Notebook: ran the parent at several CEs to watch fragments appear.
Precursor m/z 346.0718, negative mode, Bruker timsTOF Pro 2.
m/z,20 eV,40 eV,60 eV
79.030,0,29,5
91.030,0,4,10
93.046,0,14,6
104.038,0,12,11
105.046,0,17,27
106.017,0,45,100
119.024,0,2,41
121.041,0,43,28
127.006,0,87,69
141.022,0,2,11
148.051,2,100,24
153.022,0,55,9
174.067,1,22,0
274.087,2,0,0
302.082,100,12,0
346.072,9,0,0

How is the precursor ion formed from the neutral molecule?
[M-H]-
Q: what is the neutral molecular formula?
C15H14ClN5O3
Proposed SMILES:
O=C(O)c1cnc(C(=O)N2CCN(c3ccc(Cl)cn3)CC2)cn1
